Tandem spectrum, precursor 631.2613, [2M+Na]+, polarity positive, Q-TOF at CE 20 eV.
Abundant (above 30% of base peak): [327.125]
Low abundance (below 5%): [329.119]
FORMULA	C15H20N4OS
